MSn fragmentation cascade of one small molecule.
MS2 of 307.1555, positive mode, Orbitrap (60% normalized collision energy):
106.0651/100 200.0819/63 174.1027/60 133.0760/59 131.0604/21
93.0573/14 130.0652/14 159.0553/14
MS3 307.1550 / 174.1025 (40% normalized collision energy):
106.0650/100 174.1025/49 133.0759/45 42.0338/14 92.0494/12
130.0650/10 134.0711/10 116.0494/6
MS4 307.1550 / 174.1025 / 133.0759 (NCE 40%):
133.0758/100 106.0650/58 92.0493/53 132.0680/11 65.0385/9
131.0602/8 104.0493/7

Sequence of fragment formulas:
C18H19N4O+, minus C8H7NO gives C10H12N3+, minus C2H3N gives C8H9N2+
1. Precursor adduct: [M+H]+
2. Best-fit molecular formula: C18H18N4O
3. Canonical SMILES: Cc1ccc(NC(=O)Nc2cc(C)nn2-c2ccccc2)cc1
